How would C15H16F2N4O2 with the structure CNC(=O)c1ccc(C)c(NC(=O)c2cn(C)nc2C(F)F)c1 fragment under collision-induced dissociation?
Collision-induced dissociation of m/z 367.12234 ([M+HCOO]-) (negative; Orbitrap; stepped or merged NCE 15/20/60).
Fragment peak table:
Ion m/z:
41.99803 44.99769 91.02953 106.06564 131.04190 132.04477 189.06620 321.11646
int:
0.108 0.030 0.326 0.099 0.081 0.128 0.049 1.000
ann:
[CNO-] - [C5H3N2-] [C7H8N-] [C5H5F2N2-] [C8H6NO-] [C10H9N2O2-] [C15H15F2N4O2-]
